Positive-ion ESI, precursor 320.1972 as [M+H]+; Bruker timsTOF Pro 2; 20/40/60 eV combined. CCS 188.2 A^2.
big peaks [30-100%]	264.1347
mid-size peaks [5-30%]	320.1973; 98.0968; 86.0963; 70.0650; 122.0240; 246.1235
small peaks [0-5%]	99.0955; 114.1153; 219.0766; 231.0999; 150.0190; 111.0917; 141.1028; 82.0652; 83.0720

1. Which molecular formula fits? C17H25N3O3
2. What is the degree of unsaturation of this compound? 7
3. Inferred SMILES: CN(C)C1(CNC(=O)c2ccc(C(=O)OC(C)(C)C)cn2)CC1
